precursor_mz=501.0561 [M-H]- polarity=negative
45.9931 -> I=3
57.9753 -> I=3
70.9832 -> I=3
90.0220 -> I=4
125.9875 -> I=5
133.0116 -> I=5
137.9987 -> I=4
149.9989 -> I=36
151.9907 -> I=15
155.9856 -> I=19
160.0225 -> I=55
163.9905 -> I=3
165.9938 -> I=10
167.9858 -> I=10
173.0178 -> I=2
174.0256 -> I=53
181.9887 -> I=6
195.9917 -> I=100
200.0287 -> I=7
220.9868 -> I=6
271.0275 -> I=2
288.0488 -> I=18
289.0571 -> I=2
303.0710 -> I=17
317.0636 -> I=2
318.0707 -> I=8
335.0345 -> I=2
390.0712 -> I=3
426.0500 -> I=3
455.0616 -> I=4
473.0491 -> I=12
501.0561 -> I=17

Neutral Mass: 502.0615
Formula: C24H15ClN6O3S
Fragments: 455.0616 C24H14ClN5OS-, 318.0707 C18H12N3OS-, 160.0225 C9H6NS-, 155.9856 C6H3ClNO2-
Smiles: c1(-c2[nH]n(-c3nc(-c4ccccc4)cs3)c(=O)c2N=Nc2ccc(Cl)c([N+](=O)[O-])c2)ccccc1
Instrument: Orbitrap ID-X
Collision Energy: NCE 45%
